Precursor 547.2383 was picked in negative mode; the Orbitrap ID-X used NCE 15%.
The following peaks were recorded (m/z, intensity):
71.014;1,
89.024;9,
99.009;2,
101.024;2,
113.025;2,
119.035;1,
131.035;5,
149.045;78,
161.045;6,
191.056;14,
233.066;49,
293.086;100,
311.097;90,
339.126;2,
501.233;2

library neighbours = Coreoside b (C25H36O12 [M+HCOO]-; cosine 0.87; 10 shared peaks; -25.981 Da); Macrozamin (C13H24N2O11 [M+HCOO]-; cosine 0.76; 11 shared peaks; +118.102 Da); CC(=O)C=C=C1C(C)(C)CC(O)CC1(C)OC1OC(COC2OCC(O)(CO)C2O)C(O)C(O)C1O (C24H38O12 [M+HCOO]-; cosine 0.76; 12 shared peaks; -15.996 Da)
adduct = [M+HCOO]-
formula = C24H38O11
np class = Terpenoids / Apocarotenoids
groups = ketone; alcohol; glycoside
smiles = C(C)(C=CC1C(C)=CC(=O)CC1(C)C)OC1OC(CO)C(O)C(O)C1OC1OCC(O)(CO)C1O
name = Salvionoside B
main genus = Trifolium
